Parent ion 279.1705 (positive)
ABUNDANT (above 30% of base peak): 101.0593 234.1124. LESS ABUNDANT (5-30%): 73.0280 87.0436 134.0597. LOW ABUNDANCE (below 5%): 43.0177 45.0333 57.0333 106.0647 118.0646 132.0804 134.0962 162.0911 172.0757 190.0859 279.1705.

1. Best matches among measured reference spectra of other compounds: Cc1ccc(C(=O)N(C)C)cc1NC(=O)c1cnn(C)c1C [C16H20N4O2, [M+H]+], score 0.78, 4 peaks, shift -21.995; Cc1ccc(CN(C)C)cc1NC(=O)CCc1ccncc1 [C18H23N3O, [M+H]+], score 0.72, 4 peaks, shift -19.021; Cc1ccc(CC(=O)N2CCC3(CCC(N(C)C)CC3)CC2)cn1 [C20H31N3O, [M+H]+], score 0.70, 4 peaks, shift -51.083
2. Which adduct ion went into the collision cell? [M+H]+
3. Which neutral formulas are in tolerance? C15H22N2O3 (+0.7 ppm), C13H24F2N2S (+1.4 ppm), C8H22N8OS (-1.8 ppm), C12H23FN2O4 (-3.5 ppm), C10H23ClN6O (+3.7 ppm); 6 CHNOPSFCl formulas within 5 ppm
4. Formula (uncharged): C15H22N2O3
5. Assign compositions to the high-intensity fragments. 234.1124 C13H16NO3+; 101.0593 C5H9O2+; 73.0280 C3H5O2+
6. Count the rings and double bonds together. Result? 6
7. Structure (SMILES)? CCNCc1ccccc1NC(=O)C1OCCOC1C
8. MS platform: Orbitrap ID-X
9. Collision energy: 30% (normalized)
